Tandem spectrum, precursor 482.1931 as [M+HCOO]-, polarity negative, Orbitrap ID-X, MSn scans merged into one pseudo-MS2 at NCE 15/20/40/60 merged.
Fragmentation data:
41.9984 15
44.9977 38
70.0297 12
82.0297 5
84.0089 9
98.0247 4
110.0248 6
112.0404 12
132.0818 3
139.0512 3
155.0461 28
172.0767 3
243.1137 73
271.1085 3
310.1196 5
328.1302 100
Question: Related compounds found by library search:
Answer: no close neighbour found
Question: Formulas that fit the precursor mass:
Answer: C24H27N3O5 (-0.4 ppm), C18H28N7O4P (+2.0 ppm), C25H23N7O (-3.5 ppm), C14H34ClFN5O5P (-4.8 ppm); 69 CHNOPSFCl formulas within 5 ppm
Question: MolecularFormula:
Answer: C24H27N3O5
Question: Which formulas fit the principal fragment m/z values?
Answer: 328.1302 C17H18N3O4-; 243.1137 C14H15N2O2-; 155.0461 C6H7N2O3-; 44.9977 CHO2-; 41.9984 CNO-
Question: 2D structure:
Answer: c1cccc2c1CN(C(=O)CNC(=O)C1CC(O)CN1C(=O)OCc1ccccc1)CC2
